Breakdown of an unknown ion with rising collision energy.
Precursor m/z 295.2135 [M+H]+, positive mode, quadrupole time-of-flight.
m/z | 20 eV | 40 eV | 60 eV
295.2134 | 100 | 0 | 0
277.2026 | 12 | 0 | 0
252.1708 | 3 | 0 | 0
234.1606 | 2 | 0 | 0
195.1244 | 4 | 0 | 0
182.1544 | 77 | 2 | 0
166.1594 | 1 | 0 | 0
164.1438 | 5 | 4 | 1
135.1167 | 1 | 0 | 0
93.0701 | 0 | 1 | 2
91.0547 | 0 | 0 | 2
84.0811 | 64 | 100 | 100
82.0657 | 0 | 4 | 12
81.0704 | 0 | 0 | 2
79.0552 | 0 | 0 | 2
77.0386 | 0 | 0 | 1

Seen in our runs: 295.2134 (C15H27N4O2+) tops the low-energy scan, 84.0811 (C5H10N+) tops the high-energy scan.
{"fragments": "277.2026 C15H25N4O+, 182.1544 C11H20NO+, 84.0811 C5H10N+, 82.0657 C5H8N+", "formula": "C15H26N4O2", "smiles": "CN(C)c1noc(CN2CCCC2C2CCCCC2O)n1"}
